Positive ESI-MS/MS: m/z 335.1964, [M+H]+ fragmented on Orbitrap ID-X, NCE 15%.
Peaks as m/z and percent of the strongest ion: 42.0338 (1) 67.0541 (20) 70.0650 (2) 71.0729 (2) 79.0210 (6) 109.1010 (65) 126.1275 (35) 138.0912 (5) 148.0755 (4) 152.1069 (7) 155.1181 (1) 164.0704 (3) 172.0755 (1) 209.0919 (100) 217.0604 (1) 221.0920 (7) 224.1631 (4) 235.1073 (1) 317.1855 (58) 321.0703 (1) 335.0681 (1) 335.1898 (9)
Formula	C18H26N2O4
Smiles	COc1ccc(C)cc1NC(=O)C(=O)NCC(O)C1CCCCC1
